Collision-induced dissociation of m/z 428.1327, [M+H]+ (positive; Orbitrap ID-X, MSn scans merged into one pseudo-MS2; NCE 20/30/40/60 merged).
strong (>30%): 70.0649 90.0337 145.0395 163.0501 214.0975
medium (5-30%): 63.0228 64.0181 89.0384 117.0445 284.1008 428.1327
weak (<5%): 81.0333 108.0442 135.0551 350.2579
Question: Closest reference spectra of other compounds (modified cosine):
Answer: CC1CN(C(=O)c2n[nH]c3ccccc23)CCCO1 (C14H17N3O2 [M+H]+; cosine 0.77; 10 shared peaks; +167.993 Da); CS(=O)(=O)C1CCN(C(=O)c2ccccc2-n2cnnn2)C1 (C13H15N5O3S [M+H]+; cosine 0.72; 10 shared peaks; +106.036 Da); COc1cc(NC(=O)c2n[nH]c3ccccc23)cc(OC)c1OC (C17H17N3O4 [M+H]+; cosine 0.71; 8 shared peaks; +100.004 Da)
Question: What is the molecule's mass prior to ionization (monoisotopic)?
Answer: 427.1256
Question: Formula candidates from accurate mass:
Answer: C21H16F3N5O2 (-0.4 ppm), C10H18F5N7O6 (+3.6 ppm), C11H26FN3O11S (-4.2 ppm); 105 CHNOPSFCl formulas within 5 ppm
Question: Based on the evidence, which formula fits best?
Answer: C21H16F3N5O2
Question: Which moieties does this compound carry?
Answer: amide; benzene ring; pyrrolidine; pyrazole; trifluoromethyl
Question: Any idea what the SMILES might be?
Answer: O=C(c1n[nH]c2ccccc12)N1CCCC1c1nc(-c2cccc(C(F)(F)F)c2)no1
Question: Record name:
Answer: 3-(2-{3-[3-(TRIFLUOROMETHYL)PHENYL]-1,2,4-OXADIAZOL-5-YL}PYRROLIDINE-1-CARBONYL)-1H-INDAZOLE
